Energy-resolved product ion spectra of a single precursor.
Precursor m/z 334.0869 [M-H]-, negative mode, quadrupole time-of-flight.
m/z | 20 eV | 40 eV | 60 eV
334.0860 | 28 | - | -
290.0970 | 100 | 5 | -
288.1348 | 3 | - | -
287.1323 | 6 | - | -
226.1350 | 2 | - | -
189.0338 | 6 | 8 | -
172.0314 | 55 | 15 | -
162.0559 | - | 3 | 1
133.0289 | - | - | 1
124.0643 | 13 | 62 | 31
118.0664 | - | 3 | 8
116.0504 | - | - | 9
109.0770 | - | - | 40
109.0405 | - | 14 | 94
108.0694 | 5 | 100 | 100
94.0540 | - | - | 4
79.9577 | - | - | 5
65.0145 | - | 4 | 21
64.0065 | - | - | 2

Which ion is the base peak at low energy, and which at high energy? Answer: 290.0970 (C14H16N3O2S-) and 108.0694 (C6H8N2-), respectively.
What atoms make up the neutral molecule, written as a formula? C15H17N3O4S. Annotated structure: C1CN(S(=O)(=O)c2c[nH]c(C(C)C)n2)c2c1cccc2C(=O)O. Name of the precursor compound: 1-{[2-(propan-2-yl)-1H-imidazol-4-yl]sulfonyl}-2,3-dihydro-1H-indole-7-carboxylic acid.
